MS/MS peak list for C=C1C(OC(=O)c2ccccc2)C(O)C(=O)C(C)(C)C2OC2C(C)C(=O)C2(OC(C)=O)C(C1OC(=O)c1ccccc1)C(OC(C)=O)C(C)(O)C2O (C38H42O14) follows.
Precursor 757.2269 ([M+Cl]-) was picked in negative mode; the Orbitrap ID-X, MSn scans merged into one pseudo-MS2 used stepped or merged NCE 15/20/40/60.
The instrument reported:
strong, > 30 %: 121.0290 [C7H5O2-]
medium, 5–30 %: 417.1544; 357.1339
weak, ≤ 5 %: 59.0133 [C2H3O2-]; 77.0396 [C6H5-]
